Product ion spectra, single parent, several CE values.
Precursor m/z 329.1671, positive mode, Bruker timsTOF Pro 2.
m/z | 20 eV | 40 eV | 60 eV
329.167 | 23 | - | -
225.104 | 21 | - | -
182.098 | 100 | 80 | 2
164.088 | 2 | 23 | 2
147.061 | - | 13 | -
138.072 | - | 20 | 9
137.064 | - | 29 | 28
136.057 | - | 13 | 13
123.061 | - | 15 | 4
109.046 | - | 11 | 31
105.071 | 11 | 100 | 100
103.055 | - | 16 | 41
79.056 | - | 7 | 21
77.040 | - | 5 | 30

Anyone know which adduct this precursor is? [M+H]+. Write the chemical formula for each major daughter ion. 225.104 C11H14FN2O2+; 182.098 C10H13FNO+; 164.088 C10H11FN+; 147.061 C10H8F+; 138.072 C8H9FN+; 137.064 C8H8FN+; 136.057 C8H7FN+; 123.061 C8H8F+. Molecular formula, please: C19H21FN2O2. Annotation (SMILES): CC(NC(=O)N1CCOC(c2ccc(F)cc2)C1)c1ccccc1.
